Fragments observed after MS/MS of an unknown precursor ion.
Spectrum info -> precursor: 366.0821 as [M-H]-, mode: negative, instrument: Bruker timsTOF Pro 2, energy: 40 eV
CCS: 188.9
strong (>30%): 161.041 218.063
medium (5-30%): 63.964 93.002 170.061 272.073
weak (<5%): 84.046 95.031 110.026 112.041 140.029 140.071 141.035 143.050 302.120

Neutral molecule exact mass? 367.0890
The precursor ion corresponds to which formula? C17H17FNO5S-
What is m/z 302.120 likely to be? C17H17FNO3-
What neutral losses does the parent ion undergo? O2S (sulfur dioxide) to 302.120
Proposed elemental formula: C17H18FNO5S
Q: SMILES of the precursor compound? O=C(NCC1(O)CCS(=O)(=O)CC1)c1ccc(-c2ccccc2F)o1
